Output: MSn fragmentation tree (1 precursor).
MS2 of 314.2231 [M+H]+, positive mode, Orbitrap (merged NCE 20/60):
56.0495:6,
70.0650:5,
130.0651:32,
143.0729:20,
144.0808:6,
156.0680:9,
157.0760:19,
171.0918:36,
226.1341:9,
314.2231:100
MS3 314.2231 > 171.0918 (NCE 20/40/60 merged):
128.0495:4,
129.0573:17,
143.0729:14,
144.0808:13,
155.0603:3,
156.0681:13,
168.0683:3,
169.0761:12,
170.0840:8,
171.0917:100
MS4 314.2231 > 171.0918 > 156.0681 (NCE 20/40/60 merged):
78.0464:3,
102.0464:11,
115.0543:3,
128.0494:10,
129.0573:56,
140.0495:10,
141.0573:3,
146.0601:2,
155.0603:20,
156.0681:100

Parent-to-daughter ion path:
C19H28N3O+ -(C8H17NO)-> C11H11N2+ -(CH3)-> C10H8N2+
Q: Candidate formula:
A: C19H27N3O
Q: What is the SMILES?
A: CC(C)(C)C(O)CN1CCN(c2ccnc3ccccc23)CC1
